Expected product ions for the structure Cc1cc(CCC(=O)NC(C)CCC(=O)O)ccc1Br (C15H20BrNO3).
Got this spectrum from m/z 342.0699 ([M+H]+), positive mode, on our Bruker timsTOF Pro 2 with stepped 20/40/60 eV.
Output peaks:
| mz | rel_int | annotation |
| ----- | ----- | ----- |
| 83.050 | 2 | C5H7O+ |
| 100.076 | 100 | C5H10NO+ |
| 101.061 | 10 | C5H9O2+ |
| 104.062 | 6 | C8H8+ |
| 115.055 | 3 | C9H7+ |
| 117.071 | 6 | C9H9+ |
| 118.078 | 13 | C9H10+ |
| 118.087 | 9 | C5H12NO2+ |
| 182.981 | 22 | C8H8Br+ |
| 196.997 | 12 | C9H10Br+ |
| 342.072 | 3 | C15H21BrNO3+ |
CCS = 169.5
